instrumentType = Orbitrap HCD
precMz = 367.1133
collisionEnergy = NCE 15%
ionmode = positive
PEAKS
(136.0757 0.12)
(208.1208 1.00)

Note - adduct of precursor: [M+H]+. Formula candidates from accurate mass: C9H19Cl2F3N8 (-0.4 ppm), C12H22F3O7P (+1.4 ppm), C17H19FN2O4S (+2.9 ppm), C15H21F2O6P (+4.5 ppm); 66 CHNOPSFCl formulas within 5 ppm. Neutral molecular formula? C17H19FN2O4S. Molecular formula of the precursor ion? C17H20FN2O4S+. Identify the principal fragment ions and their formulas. 208.1208 C11H16N2O2+; 136.0757 C8H10NO+. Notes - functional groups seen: amide, methoxy, aniline nitrogen, sulfonamide, benzene ring, aryl fluoride. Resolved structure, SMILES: CCNC(=O)CN(c1ccccc1OC)S(=O)(=O)c1ccc(F)cc1.
